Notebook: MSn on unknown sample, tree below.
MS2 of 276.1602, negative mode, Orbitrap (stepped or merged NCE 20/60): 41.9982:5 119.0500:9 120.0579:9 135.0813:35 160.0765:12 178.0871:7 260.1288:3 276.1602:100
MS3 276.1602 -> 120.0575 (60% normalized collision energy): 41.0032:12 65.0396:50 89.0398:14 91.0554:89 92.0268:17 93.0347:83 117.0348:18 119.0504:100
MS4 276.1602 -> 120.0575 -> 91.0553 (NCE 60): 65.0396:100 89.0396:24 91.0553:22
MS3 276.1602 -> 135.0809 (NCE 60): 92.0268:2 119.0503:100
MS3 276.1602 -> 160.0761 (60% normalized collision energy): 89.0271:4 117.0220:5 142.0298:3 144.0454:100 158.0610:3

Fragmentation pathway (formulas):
C16H22NO3- -(C8H14NO2)-> C8H8O- -(CHO)-> C7H7-
C16H22NO3- -(C7H11NO2)-> C9H11O-
C16H22NO3- -(C6H12O2)-> C10H10NO-
Q: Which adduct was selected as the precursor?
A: [M-H]-
Q: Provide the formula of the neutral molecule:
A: C16H23NO3
Q: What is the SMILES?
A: CC(C)c1ccc(C(=O)NC2CCCCC2O)c(O)c1
